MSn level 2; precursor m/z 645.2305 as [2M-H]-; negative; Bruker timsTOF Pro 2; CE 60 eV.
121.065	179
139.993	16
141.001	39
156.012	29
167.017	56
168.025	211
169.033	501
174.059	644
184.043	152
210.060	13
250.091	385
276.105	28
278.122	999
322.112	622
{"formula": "C16H21NO4S", "fragments": "322.112 C16H20NO4S-; 278.122 C15H20NO2S-; 174.059 C7H12NO2S-", "smiles": "CC1=C(C)CN(S(=O)(=O)c2ccc(CCC(=O)O)cc2)CC1", "name": "3-{4-[(4,5-dimethyl-1,2,3,6-tetrahydropyridin-1-yl)sulfonyl]phenyl}propanoic acid"}
